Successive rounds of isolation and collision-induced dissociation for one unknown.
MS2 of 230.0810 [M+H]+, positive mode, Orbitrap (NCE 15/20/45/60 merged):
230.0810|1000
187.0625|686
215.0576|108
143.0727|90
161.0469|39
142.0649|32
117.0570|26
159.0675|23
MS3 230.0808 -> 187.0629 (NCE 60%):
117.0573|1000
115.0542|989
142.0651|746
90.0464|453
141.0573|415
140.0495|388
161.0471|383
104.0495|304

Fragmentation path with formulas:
C13H12NO3+ -(C2H3O)-> C11H9NO2+
- Neutral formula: C13H11NO3
- Suggested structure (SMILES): COc1ccc(-c2cncc(C(=O)O)c2)cc1
